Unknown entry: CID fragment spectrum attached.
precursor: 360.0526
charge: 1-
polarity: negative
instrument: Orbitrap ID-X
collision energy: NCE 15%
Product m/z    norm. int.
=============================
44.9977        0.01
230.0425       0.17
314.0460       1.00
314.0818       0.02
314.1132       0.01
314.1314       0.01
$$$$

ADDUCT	[M+HCOO]-
FORMULA	C14H12F3NO2S
SMILES	O=C(NCC(O)c1cccs1)c1cccc(C(F)(F)F)c1
